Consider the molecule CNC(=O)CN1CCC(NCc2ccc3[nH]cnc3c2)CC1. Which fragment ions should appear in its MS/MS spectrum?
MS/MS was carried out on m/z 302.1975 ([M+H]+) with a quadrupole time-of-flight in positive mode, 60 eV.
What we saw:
77.0393  6% C6H5+
96.0815  4% C6H10N+
104.0505  15% C7H6N+
131.0612  100% C8H7N2+
CCS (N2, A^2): 174.6
